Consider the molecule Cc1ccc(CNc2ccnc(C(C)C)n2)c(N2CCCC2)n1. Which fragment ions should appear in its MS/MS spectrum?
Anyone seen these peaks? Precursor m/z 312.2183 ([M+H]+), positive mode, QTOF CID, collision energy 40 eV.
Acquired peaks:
```text
(77.0392, 3) C6H5+
(79.0554, 2)
(106.0657, 24) C7H8N+
(146.0964, 2) C10H12N+
(147.0919, 2) C9H11N2+
(160.0996, 5) C10H12N2+
(173.1077, 5) C11H13N2+
(175.1234, 100) C11H15N2+
```
CCS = 183.8
